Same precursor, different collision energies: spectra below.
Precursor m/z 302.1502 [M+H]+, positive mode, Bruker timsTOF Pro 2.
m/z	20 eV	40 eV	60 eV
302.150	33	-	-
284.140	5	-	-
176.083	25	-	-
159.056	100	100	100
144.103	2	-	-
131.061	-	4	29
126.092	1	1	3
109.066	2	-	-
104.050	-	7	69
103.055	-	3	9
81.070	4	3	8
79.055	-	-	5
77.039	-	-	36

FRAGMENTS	176.083 C9H10N3O+; 159.056 C9H7N2O+; 131.061 C8H7N2+; 104.050 C7H6N+; 77.039 C6H5+
FORMULA	C16H19N3O3
SMILES	Cc1ccc2[nH]nc(C(=O)NC3CCC(C(=O)O)CC3)c2c1
